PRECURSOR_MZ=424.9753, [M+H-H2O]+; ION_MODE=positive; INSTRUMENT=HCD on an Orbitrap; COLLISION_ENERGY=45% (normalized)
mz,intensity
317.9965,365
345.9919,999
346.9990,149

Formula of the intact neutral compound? C17H12Cl2N2O6S
Peak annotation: 346.9990 C16H9Cl2N2O3+; 345.9919 C16H9ClNO4S+
List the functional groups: ketone; urea; benzene ring; furan; aryl chloride
SMILES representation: CS(=O)(=O)Oc1ccc2c(NC(N)=O)c(C(=O)c3ccc(Cl)cc3Cl)oc2c1
What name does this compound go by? Lirimilast
